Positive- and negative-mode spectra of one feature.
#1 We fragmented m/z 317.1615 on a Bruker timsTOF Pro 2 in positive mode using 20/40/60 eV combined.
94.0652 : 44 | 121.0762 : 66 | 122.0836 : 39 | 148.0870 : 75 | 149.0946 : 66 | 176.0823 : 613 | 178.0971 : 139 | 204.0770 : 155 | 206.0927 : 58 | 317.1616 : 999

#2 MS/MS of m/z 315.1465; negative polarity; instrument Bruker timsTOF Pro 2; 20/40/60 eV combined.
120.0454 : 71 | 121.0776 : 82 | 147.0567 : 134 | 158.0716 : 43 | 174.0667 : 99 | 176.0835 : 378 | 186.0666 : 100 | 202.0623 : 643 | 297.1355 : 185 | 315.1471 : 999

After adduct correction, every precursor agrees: 316.1542 from 317.1615 as [M+H]+; 316.1538 from 315.1465 as [M-H]-.
formula	C16H20N4O3
fragments	from the [M-H]- precursor, 297.1355 C16H17N4O2-, 202.0623 C10H8N3O2-, 186.0666 C10H8N3O-, 176.0835 C9H10N3O-, 147.0567 C8H7N2O-
smiles	C(=O)(Cc1c(C)nc2cc(=O)[nH]n2c1C)N1CCC2CC2(O)C1
